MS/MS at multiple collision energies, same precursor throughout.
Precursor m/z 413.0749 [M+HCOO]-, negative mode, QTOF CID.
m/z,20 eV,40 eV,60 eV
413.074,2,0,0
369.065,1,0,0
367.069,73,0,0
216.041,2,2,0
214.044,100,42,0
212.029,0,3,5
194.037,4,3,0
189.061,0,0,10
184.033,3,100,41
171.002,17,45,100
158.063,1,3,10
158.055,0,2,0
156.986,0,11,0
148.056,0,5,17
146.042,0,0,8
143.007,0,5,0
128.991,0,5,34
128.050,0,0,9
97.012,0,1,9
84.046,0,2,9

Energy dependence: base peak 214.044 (C10H10ClFNO-) at low CE -> 171.002 (C8H5ClFO-) at high CE.
- Which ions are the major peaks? 367.069 C17H17ClFN2O2S-; 214.044 C10H10ClFNO-; 184.033 C9H8ClFN-; 171.002 C8H5ClFO-; 156.986 C7H3ClFO-; 148.056 C9H7FN-; 128.991 C6H3ClF-
- Which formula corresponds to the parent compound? C17H18ClFN2O2S
- Proposed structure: c1c(C2CN(C(=O)NCCc3cccs3)CCO2)ccc(F)c1Cl
